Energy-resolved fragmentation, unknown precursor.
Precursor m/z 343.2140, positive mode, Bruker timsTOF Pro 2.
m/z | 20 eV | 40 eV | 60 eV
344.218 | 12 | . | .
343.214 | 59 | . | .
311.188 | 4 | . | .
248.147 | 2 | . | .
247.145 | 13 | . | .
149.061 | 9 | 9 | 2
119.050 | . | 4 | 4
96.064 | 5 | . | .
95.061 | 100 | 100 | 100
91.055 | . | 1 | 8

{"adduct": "[M+H]+", "fragments": "247.145 C14H19N2O2+, 95.061 C5H7N2+", "formula": "C19H26N4O2", "smiles": "COCc1ccccc1C(=O)N1CCCN(Cc2cnn(C)c2)CC1"}
